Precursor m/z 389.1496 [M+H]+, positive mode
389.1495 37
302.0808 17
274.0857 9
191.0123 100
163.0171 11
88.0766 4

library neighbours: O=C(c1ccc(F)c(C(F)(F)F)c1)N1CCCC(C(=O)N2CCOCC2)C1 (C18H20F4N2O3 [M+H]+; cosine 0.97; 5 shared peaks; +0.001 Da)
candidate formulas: C18H20F4N2O3 (+3.4 ppm), C15H24F4N2O3S (-5.3 ppm), C16H28F3O3PS (-6.6 ppm); 124 CHNOPSFCl formulas within 10 ppm
formula: C18H20F4N2O3
smiles: O=C(c1cc(C(F)(F)F)ccc1F)N1CCCC(C(=O)N2CCOCC2)C1
instrument: Bruker timsTOF Pro 2
collision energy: 20/40/60 eV combined
ccs: 186.8
